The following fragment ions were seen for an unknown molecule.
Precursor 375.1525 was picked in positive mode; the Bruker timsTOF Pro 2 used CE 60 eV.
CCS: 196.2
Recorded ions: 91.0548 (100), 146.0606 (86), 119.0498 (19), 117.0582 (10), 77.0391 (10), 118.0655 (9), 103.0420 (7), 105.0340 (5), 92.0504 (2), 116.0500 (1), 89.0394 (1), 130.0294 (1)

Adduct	[M+H]+
Neutral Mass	374.1442
Precursor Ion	C20H21F2N2O3+
Fragments	118.0655 C8H8N+; 105.0340 C7H5O+; 103.0420 C7H5N+; 77.0391 C6H5+
Diagnostic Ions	77.0391 = phenyl
Formula	C20H20F2N2O3
Rdbe	11
Groups	methoxy; tertiary amine; nitrile; benzene ring; morpholine
Smiles	COc1ccc(CN2CCOC(c3cccc(OC(F)F)c3)C2)cc1C#N
